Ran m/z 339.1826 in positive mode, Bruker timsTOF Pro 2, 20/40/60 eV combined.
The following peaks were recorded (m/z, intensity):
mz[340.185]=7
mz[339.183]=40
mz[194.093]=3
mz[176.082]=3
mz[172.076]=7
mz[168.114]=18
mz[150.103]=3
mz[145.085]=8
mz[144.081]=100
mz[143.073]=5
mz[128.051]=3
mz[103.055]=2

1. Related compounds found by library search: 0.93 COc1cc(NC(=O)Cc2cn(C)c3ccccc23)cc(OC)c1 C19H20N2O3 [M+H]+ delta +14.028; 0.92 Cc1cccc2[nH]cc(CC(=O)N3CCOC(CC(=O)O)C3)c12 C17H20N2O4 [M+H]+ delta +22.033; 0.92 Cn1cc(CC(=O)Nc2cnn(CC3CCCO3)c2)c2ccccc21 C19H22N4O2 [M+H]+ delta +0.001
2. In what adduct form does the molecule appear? [M+H]+
3. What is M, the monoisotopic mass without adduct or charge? 338.1743
4. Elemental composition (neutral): C19H22N4O2
5. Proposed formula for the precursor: C19H23N4O2+
6. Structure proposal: Cn1cc(CC(=O)Nc2cc(C3CCOCC3)[nH]n2)c2ccccc21
7. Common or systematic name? 2-(1-methyl-1H-indol-3-yl)-N-[5-(oxan-4-yl)-1H-pyrazol-3-yl]acetamide
